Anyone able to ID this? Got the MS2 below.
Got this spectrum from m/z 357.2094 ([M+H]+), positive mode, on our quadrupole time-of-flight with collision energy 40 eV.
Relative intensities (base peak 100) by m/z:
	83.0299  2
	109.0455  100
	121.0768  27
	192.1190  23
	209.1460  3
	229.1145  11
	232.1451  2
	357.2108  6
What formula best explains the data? C20H25FN4O. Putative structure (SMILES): O=C(NC1CCN(Cc2ccc(F)cc2)CC1)C1CCCc2[nH]ncc21.
